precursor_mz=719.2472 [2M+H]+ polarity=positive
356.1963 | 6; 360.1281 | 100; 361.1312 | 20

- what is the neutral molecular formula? C14H16F3N5O3
- Elemental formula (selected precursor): C28H33F6N10O6+
- Which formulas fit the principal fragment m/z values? 360.1281 C14H17F3N5O3+
- Ring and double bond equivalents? 8
- Which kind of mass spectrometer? Bruker timsTOF Pro 2
- Energy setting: 20 eV
- Collision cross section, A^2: 244.8
